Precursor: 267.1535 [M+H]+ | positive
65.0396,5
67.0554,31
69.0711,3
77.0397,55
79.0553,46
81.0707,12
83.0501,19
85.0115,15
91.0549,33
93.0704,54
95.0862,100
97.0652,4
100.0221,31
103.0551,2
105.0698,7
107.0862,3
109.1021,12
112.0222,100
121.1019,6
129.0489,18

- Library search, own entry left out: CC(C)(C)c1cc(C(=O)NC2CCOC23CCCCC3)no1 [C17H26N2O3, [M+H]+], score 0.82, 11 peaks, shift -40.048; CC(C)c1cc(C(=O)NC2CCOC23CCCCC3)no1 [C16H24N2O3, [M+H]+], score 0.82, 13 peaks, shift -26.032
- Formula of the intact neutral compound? C14H22N2OS
- Write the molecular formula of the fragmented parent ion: C14H23N2OS+
- Present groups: secondary amine; thiazole
- SMILES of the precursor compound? Cc1ncsc1CNC(C1CCOCC1)C1CC1
- Putative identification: [cyclopropyl(oxan-4-yl)methyl][(4-methyl-1,3-thiazol-5-yl)methyl]amine
- Which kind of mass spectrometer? Bruker timsTOF Pro 2
- Which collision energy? 40 eV
